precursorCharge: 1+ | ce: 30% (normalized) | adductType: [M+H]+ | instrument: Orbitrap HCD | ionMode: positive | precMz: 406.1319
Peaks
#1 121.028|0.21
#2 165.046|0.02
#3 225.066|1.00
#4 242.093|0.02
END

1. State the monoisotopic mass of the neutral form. 405.1244
2. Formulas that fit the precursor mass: C23H20ClN3O2 (+0.5 ppm), C18H25F2NO3S2 (+0.6 ppm), C15H21ClF5N3O2 (+0.9 ppm), C21H16FN5O3 (+2.2 ppm), C21H19N5O2S (-3.3 ppm); 75 CHNOPSFCl formulas within 5 ppm
3. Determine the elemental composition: C23H20ClN3O2
4. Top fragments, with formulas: 225.066 C13H9N2O2+
5. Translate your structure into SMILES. C(=O)(Nc1ccc(C(=O)NCC2(c3ccc(Cl)cc3)CC2)cc1)c1ccncc1
